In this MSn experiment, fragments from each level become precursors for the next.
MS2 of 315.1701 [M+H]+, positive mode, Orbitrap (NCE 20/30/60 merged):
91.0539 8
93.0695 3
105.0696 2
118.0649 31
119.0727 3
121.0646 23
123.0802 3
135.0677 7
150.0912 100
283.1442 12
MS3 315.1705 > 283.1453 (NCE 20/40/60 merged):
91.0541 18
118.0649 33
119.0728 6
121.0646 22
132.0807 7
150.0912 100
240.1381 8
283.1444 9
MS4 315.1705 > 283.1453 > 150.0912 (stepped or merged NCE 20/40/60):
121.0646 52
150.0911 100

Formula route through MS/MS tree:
C18H23N2O3+ -(CH4O)-> C17H19N2O2+ -(C8H7NO)-> C9H12NO+
Question: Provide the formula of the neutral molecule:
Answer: C18H22N2O3
Question: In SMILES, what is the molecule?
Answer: COc1ccccc1C(CNC(=O)Nc1cccc(C)c1)OC
